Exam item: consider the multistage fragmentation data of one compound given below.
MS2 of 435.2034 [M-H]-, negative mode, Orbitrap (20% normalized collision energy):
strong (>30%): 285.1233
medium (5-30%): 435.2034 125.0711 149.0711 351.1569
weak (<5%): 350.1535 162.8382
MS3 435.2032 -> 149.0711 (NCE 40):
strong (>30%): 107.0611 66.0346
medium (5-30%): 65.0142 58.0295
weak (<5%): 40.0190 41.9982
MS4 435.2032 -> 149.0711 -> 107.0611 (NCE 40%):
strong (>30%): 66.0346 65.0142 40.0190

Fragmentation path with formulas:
C24H27N4O4- -(C16H18N2O3)-> C8H9N2O- -(C2H2O)-> C6H7N2-
- Formula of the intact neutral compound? C24H28N4O4
- Assigned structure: CC(=O)Nc1cccc(NC(=O)C2CCC(C(=O)Nc3cccc(NC(C)=O)c3)CC2)c1
